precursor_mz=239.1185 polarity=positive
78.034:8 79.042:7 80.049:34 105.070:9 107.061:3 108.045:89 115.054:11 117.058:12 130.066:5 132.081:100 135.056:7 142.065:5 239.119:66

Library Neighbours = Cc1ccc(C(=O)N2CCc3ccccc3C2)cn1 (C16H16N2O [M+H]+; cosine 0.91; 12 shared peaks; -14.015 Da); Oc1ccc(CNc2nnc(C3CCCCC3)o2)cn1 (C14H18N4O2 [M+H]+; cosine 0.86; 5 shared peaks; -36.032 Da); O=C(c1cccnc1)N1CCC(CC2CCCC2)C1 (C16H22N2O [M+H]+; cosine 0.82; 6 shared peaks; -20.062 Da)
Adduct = [M+H]+
Candidate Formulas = C7H16ClFN6 (+1.4 ppm), C12H15FN2O2 (-2.2 ppm), C15H14N2O (+2.6 ppm), C14H19ClO (-5.1 ppm), C10H20FO3P (-9.2 ppm); 11 CHNOPSFCl formulas within 10 ppm
Formula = C15H14N2O
Precursor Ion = C15H15N2O+
Groups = amide; benzene ring; pyridine
Smiles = O=C(c1cccnc1)N1CCc2ccccc2C1
Name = 2-(pyridine-3-carbonyl)-1,2,3,4-tetrahydroisoquinoline
Instrument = Bruker timsTOF Pro 2
Collision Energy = stepped 20/40/60 eV
Ccs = 160.2
